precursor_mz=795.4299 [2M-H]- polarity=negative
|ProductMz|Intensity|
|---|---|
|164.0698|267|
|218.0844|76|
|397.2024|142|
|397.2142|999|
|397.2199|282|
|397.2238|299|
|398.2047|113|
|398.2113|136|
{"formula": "C23H30N2O4", "precursor_ion": "C46H59N4O8-", "name": "methyl 3-{3-[(adamantan-1-yl)formamido]propanamido}-4-methylbenzoate", "smiles": "COC(=O)c1ccc(C)c(NC(=O)CCNC(=O)C23CC4CC(CC(C4)C2)C3)c1", "instrument": "Bruker timsTOF Pro 2", "collision_energy": "60 eV", "ccs": "280.1"}
